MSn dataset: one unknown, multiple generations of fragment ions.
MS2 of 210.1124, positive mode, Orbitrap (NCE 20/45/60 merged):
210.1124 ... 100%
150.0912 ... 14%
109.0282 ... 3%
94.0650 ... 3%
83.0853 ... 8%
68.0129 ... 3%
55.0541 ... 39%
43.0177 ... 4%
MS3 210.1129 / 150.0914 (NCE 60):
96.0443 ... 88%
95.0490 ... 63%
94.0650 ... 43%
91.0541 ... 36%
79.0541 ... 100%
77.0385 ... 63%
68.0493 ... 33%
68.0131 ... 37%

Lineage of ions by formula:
C11H16NO3+, minus C2H4O2 gives C9H12NO+
1. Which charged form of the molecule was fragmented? [M+H]+
2. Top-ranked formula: C11H15NO3
3. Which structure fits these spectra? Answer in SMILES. Cc1onc(C2CCCCC2)c1C(=O)O
